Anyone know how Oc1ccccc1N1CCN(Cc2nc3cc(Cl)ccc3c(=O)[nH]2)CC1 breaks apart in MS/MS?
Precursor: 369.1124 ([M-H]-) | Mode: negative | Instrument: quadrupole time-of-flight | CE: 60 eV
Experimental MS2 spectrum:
* 93.0344 | 4 <C6H5O->
* 107.0376 | 19
* 108.0462 | 24 <C6H6NO->
* 118.0293 | 7 <C7H4NO->
* 134.0605 | 5 <C8H8NO->
* 149.9977 | 10
* 157.0403 | 7 <C9H5N2O->
* 177.9951 | 4 <C8H3ClN2O->
* 179.0031 | 13 <C8H4ClN2O->
* 191.0018 | 6 <C9H4ClN2O->
* 192.0095 | 100
* 197.0617 | 4
* 208.0291 | 14 <C9H7ClN3O->
* 218.0130 | 24 <C10H5ClN3O->
* 234.0440 | 6 <C11H9ClN3O->
* 234.0491 | 2
